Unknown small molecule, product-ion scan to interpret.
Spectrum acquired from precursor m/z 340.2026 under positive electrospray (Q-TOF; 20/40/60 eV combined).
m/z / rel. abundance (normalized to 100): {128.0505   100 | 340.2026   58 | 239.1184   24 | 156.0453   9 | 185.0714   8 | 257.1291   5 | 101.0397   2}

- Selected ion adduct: [M+H]+
- Which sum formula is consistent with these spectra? C20H25N3O2
- Any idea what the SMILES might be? CC1CN(C2CCN(C(=O)c3nccc4ccccc34)CC2)CCO1
